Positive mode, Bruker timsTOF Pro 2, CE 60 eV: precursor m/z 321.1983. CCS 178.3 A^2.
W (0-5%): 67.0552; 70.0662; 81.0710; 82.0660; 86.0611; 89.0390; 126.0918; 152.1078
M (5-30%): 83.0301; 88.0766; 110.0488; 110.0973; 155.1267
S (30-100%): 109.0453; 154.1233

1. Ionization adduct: [M+H]+
2. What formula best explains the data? C18H25FN2O2
3. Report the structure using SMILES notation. O=C(CC1(N2CCOCC2)CCCC1)NCc1ccc(F)cc1
